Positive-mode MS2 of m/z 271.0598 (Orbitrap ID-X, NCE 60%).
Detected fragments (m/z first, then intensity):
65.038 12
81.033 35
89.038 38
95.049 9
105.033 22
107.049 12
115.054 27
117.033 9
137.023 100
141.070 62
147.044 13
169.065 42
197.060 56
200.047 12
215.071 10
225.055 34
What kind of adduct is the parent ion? [M+H]+. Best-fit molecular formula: C15H10O5. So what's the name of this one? 7,3',4'-Trihydroxyflavone. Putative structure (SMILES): O=c1cc(-c2ccc(O)c(O)c2)oc2cc(O)ccc12. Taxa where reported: Vicia faba, Trigonella foenum-graecum and 25 more.
